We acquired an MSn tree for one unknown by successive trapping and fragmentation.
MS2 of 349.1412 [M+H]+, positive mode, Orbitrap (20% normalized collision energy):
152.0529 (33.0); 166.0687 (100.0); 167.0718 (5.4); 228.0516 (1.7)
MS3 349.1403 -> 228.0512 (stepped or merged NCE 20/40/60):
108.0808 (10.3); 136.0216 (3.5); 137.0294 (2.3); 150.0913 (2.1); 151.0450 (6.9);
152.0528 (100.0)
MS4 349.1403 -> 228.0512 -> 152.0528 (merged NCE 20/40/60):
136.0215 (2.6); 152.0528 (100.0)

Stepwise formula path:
C18H25N2OS2+ -(C8H11N)-> C10H14NOS2+ -(C2H4OS)-> C8H10NS+
Formula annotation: C18H24N2OS2
Compound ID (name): 4-{[({[4-(dimethylamino)phenyl]sulfanyl}methoxy)methyl]sulfanyl}-N,N-dimethylaniline
Report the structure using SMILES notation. CN(C)c1ccc(SCOCSc2ccc(N(C)C)cc2)cc1
